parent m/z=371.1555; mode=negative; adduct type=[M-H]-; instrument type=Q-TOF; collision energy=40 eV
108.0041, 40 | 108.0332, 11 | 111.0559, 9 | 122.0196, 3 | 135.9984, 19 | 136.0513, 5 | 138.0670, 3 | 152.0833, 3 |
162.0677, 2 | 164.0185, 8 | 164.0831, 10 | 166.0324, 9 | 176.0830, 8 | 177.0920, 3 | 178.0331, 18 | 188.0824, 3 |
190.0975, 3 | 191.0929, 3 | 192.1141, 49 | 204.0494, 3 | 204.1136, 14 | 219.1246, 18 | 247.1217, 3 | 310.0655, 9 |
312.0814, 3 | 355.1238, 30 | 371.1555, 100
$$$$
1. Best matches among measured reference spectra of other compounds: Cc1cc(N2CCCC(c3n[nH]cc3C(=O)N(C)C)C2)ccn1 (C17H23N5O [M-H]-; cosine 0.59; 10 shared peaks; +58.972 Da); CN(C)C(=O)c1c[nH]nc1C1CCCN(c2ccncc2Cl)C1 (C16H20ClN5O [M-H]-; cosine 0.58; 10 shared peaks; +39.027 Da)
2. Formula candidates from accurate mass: C19H30ClO3P (+1.8 ppm), C19H24N4O2S (+2.1 ppm), C11H20N10O5 (+2.6 ppm), C12H21FN10OS (+6.2 ppm), C8H21F5N8O3 (-7.8 ppm); 82 CHNOPSFCl formulas within 10 ppm
3. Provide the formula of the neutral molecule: C19H24N4O2S
4. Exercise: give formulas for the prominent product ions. 355.1238 C18H19N4O2S-, 219.1246 C11H15N4O-, 204.1136 C11H14N3O-, 192.1141 C10H14N3O-, 178.0331 C9H8NOS-, 164.0831 C8H10N3O-, 108.0332 C5H4N2O-, 108.0041 C6H4S-
5. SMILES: CSc1ccc(C(=O)N2CCCC(c3n[nH]cc3C(=O)N(C)C)C2)cc1
